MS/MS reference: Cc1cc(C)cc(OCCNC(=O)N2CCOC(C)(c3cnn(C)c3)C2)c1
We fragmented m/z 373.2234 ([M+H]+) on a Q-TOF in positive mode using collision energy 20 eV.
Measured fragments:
weak: 166.123
medium: 100.076 / 169.098 / 208.109
strong: 182.130 / 251.151 / 291.171 / 373.224
Ion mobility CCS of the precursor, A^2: 182.1
